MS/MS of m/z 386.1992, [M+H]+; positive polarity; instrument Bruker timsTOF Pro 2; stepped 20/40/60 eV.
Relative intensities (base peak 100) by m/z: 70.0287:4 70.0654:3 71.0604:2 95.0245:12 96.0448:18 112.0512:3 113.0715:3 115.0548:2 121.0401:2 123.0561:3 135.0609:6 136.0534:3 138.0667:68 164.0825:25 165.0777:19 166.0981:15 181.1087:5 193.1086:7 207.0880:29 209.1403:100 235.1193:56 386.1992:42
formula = C20H24FN5O2
smiles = CCOc1ccnc(N2CCN(C(=O)NC3CC3c3ccc(F)cc3)CC2)n1
name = 4-(4-ethoxypyrimidin-2-yl)-N-[(1R,2S)-2-(4-fluorophenyl)cyclopropyl]piperazine-1-carboxamide
